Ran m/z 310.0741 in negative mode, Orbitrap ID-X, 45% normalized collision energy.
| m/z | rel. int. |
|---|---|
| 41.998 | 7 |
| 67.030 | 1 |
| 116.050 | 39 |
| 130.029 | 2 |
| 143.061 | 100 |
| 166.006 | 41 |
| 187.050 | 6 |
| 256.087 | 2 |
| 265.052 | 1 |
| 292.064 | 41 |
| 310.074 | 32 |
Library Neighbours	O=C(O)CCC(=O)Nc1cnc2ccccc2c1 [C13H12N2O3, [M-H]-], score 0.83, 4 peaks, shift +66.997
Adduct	[M-H]-
Formula	C17H14ClN3O
Fragments	292.064 C17H11ClN3-, 166.006 C8H5ClNO-, 143.061 C9H7N2-
Smiles	n1cccn1-c1ccc(C(=O)Nc2cccc(Cl)c2C)cc1
